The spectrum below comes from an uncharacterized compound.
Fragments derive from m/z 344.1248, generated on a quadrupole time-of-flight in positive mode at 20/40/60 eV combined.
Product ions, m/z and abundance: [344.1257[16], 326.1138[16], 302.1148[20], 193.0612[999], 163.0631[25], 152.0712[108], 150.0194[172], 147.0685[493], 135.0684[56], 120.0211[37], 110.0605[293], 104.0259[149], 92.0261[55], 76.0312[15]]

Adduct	[M+H]+
Formula	C17H17N3O5
Smiles	CC(=O)Nc1cccc(OCCNC(=O)c2ccc([N+](=O)[O-])cc2)c1
